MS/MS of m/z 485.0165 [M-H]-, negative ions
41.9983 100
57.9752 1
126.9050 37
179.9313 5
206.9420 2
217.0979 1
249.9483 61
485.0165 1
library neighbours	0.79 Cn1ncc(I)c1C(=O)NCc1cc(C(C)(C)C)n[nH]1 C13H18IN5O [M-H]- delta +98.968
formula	C17H19IN4O3S
fragments	249.9483 C5H5IN3O-; 126.9050 I-; 41.9983 CNO-
rdbe	10
smiles	n1cc(I)c(C(=O)NC(=S)Nc2ccc(C(=O)OCCCC)cc2)n1C
name	butyl 4-({[(4-iodo-1-methyl-1H-pyrazol-5-yl)carbonyl]carbamothioyl}amino)benzoate
instrument	Orbitrap ID-X, MSn scans merged into one pseudo-MS2
collision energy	stepped or merged NCE 15/20/40/60
